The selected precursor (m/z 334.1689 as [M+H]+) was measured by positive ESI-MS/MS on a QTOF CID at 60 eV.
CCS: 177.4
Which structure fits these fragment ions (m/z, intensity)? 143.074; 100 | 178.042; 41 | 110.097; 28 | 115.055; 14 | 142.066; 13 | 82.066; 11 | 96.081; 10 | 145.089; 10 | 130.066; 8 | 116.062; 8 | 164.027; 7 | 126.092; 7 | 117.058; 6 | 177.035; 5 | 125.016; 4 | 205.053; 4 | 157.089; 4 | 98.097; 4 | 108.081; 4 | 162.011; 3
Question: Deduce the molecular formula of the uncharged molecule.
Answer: C18H24ClN3O
Question: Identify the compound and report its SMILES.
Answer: CCNC(=O)C1CCCN(CCn2ccc3cc(Cl)ccc32)C1
